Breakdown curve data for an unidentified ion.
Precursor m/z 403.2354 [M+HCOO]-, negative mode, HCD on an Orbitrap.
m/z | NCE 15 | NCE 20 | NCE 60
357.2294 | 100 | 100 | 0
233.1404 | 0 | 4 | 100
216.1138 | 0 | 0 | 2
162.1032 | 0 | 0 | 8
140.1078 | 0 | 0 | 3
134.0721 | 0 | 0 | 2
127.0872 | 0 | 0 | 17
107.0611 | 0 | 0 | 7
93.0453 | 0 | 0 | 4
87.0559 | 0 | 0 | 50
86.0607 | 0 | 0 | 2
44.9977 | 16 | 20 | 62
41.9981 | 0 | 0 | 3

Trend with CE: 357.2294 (C20H29N4O2-) dominant early, 233.1404 (C12H17N4O-) dominant late.
{"formula": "C20H30N4O2", "smiles": "CC(NC(=O)CC1CCCCC1)C(=O)NC1CCN(c2ccccn2)C1"}
